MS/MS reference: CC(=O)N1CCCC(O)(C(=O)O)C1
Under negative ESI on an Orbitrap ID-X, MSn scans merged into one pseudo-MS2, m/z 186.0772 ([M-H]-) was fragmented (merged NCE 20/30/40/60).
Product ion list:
186.0769 100 C8H12NO4-
144.0663 77 C6H10NO3-
140.0713 53 C7H10NO2-
98.0609 26 C5H8NO-
96.0453 8 C5H6NO-
58.0294 20 C2H4NO-
41.9982 15 CNO-
41.0030 9 C2HO-
